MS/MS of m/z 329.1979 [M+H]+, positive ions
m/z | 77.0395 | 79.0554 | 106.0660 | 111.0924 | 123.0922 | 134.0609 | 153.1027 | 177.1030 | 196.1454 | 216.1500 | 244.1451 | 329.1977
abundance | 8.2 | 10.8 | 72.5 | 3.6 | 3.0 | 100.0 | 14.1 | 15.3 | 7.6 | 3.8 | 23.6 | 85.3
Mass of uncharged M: 328.1899. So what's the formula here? C18H24N4O2. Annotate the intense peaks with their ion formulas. 177.1030 C10H13N2O+; 153.1027 C8H13N2O+; 134.0609 C8H8NO+; 106.0660 C7H8N+; 77.0395 C6H5+. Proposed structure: Cc1nn(C)c(C)c1C1COCCN1C(=O)c1cc[nH]c1C1CC1. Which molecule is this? 4-(2-cyclopropyl-1H-pyrrole-3-carbonyl)-3-(1,3,5-trimethyl-1H-pyrazol-4-yl)morpholine. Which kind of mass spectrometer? Bruker timsTOF Pro 2. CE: stepped 20/40/60 eV. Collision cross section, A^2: 181.3.
